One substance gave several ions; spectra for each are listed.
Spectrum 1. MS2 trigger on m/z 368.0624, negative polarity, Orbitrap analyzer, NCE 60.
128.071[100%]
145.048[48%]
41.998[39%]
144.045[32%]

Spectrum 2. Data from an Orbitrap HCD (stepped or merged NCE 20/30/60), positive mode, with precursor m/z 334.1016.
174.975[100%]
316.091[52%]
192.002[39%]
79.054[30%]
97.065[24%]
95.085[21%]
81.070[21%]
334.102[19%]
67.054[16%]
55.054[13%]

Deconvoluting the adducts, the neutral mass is 333.0930 from 368.0624 as [M+Cl]-, 333.0943 from 334.1016 as [M+H]+.
{"formula": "C15H18ClF2NO3", "fragments": "from the [M+Cl]- precursor, 128.071 C6H10NO2-, 41.998 CNO-", "smiles": "O=C(NC(CCO)C1CCOCC1)c1cc(F)c(F)cc1Cl"}
